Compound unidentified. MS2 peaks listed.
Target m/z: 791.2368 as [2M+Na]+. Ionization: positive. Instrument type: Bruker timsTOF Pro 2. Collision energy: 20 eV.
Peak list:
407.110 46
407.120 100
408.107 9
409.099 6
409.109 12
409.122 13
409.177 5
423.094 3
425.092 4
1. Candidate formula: C19H20N4O3S
2. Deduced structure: c1cc(NC(=O)c2ccc3nc(C)c(C)nc3c2)ccc1S(=O)(=O)N(C)C
